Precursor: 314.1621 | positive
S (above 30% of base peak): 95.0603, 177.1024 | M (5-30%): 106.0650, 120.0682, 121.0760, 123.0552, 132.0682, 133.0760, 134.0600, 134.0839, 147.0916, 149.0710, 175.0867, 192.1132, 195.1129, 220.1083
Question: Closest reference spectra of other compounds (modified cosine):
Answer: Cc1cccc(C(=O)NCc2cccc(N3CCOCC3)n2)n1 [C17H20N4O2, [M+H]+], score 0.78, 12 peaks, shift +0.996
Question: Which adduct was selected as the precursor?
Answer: [M+H]+
Question: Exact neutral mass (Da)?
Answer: 313.1539
Question: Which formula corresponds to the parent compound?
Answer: C16H19N5O2
Question: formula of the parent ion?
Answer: C16H20N5O2+
Question: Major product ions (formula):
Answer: 220.1083 C11H14N3O2+, 177.1024 C10H13N2O+, 133.0760 C8H9N2+, 123.0552 C6H7N2O+, 95.0603 C5H7N2+
Question: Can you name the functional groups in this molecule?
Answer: amide; pyridine; morpholine
Question: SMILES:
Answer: C(NC(=O)c1cnnc(C)c1)c1cccc(N2CCOCC2)n1
Question: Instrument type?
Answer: Orbitrap ID-X
Question: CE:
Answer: NCE 45%
